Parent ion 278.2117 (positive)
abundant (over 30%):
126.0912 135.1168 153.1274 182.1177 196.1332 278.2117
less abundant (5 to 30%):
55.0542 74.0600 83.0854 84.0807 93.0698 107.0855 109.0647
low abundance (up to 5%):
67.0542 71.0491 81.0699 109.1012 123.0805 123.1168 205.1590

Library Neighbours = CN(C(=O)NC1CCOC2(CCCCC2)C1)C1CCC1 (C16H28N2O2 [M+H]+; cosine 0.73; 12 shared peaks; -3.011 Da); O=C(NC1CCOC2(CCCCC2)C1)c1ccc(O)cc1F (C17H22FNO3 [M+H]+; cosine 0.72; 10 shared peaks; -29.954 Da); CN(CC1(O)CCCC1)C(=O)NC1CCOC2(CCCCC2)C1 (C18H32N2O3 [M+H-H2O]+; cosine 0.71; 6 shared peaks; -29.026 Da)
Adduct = [M+H-H2O]+
Candidate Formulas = C17H29NO3 (+0.8 ppm), C10H29N7OS (-1.5 ppm), C15H31F2NS (+1.6 ppm), C14H30FNO4 (-3.0 ppm), C12H30ClN5O (+3.7 ppm); 6 CHNOPSFCl formulas within 5 ppm
Formula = C17H29NO3
Fragments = 196.1332 C11H18NO2+, 182.1177 C10H16NO2+, 153.1274 C10H17O+, 135.1168 C10H15+, 126.0912 C7H12NO+
Smiles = CC(O)(CC(=O)NC1CCOC2(CCCCC2)C1)C1CC1
Instrument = Orbitrap ID-X
Collision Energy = NCE 20%
